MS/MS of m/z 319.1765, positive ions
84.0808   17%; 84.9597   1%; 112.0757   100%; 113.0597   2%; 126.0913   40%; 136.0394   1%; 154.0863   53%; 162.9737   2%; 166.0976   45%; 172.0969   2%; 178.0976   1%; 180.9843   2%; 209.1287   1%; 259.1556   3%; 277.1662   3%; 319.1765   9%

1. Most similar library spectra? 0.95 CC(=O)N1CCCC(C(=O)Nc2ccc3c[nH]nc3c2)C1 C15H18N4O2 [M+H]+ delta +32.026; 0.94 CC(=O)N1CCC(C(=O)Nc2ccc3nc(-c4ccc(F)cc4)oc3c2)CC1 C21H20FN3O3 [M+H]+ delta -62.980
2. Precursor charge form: [M+H]+
3. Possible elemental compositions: C16H22N4O3 (+0.1 ppm), C8H24ClFN8O2 (-0.8 ppm), C16H30O2S2 (+1.6 ppm), C10H23N8O2P (+3.3 ppm); 14 CHNOPSFCl formulas within 5 ppm
4. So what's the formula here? C16H22N4O3
5. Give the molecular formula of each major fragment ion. 166.0976 C8H12N3O+; 154.0863 C8H12NO2+; 112.0757 C6H10NO+
6. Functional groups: amide, pyridine, piperidine
7. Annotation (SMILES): CC(=O)N1CCCC(C(=O)Nc2cc(C(=O)N(C)C)ccn2)C1
8. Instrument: Orbitrap ID-X
9. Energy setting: NCE 30
